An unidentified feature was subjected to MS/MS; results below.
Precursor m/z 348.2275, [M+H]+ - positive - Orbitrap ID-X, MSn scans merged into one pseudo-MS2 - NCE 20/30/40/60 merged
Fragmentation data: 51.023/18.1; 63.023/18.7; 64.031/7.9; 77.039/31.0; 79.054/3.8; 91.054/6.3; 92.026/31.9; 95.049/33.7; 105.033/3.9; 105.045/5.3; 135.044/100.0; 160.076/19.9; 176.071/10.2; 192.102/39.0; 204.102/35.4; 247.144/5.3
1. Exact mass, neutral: 347.2209
2. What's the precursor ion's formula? C19H30N3O3+
3. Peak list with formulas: 204.102 C12H14NO2+, 192.102 C11H14NO2+, 160.076 C10H10NO+, 135.044 C8H7O2+, 95.049 C6H7O+, 92.026 C6H4O+, 77.039 C6H5+, 63.023 C5H3+
4. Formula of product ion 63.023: C5H3+
5. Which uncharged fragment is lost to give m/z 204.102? C7H16N2O
6. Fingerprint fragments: 135.044 = methylenedioxybenzyl or methoxybenzoyl; 77.039 = phenyl
7. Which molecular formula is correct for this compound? C19H29N3O3
8. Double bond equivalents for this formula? 7
9. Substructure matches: amide, methoxy, tertiary amine, benzene ring
10. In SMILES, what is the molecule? CCN(CC)C(=O)CN1CCCN(C(=O)c2ccccc2OC)CC1
